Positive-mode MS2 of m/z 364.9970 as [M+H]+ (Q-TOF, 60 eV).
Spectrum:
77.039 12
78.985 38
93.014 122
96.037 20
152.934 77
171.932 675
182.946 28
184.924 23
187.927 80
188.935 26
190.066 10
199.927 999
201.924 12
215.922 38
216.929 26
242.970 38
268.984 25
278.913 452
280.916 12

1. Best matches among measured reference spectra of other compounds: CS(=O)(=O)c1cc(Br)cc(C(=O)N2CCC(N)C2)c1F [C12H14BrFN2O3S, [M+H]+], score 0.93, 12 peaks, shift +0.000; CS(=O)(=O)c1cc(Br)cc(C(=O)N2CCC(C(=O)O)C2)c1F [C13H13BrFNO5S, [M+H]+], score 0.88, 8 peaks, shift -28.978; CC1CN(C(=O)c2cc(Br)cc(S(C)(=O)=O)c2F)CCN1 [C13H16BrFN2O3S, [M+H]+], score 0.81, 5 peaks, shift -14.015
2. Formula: C12H14BrFN2O3S
3. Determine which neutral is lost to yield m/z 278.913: C4H10N2
4. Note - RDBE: 6
5. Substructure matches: amide; sulfone; secondary amine; benzene ring; piperazine; aryl fluoride; aryl bromide
6. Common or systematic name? 1-(5-bromo-2-fluoro-3-methanesulfonylbenzoyl)piperazine
7. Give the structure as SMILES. CS(=O)(=O)c1cc(Br)cc(C(=O)N2CCNCC2)c1F
